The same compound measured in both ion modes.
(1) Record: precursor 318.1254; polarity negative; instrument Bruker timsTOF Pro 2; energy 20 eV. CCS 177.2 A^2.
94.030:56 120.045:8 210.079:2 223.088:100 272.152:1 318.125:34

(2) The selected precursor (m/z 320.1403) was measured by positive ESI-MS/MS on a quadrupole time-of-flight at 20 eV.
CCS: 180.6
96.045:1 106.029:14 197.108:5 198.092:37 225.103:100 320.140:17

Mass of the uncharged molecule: 319.1327 from 318.1254 as [M-H]-, 319.1330 from 320.1403 as [M+H]+.
Q: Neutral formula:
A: C19H17N3O2
Q: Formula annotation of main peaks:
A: from the [M+H]+ precursor, 225.103 C14H13N2O+, 198.092 C13H12NO+, 197.108 C13H13N2+, 106.029 C6H4NO+
Q: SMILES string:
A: O=C(NC(Cn1ccccc1=O)c1ccccc1)c1ccncc1
